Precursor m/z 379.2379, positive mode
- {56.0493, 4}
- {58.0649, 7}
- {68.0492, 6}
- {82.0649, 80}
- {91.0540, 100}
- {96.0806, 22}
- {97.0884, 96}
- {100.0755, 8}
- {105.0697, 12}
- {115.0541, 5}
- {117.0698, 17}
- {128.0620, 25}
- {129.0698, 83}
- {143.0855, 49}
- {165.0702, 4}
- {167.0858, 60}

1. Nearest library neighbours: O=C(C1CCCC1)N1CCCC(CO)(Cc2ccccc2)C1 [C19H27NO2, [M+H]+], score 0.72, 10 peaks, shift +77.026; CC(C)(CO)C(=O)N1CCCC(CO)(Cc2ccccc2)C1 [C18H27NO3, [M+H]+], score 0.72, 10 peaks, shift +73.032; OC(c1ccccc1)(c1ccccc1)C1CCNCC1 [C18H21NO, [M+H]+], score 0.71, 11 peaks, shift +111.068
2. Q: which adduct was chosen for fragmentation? [M+H]+
3. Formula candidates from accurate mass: C24H30N2O2 (-0.3 ppm), C16H32ClFN6O (-1.0 ppm), C21H34ClF3 (+1.3 ppm), C21H31FN2O3 (-3.3 ppm), C22H35O3P (-4.6 ppm); 16 CHNOPSFCl formulas within 5 ppm
4. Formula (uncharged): C24H30N2O2
5. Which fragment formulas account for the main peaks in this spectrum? 167.0858 C13H11+, 97.0884 C6H11N+, 96.0806 C6H10N+, 91.0540 C7H7+, 82.0649 C5H8N+
6. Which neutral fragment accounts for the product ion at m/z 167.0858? C11H20N2O2
7. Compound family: Benzenoids > Benzene and substituted derivatives > Diphenylmethanes
8. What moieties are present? lactam; tertiary amine; benzene ring; morpholine
9. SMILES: CCN1CC(CCN2CCOCC2)C(c2ccccc2)(c2ccccc2)C1=O
10. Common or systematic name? doxapram
11. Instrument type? Orbitrap ID-X
12. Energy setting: NCE 60
